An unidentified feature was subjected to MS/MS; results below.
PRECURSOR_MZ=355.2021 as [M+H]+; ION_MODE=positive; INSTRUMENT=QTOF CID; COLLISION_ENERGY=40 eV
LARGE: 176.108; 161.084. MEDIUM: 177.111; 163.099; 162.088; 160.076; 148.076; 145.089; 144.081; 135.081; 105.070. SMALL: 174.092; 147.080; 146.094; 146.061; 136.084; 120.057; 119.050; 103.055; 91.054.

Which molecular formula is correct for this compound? C21H26N2O3
What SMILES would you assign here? COCc1ccc(CNC(=O)CNc2c(OC)ccc3c2CCC3)cc1
